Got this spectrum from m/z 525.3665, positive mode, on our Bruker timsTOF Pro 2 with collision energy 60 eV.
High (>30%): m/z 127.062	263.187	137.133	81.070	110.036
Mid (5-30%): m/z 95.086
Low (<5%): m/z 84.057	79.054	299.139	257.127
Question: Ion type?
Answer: [2M+H]+
Question: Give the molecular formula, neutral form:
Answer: C14H22N4O
Question: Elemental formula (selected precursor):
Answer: C28H45N8O2+
Question: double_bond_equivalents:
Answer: 6
Question: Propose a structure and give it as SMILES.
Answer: CC1(C)C2CCC1(C)C(NC(=O)Nc1cn[nH]c1)C2
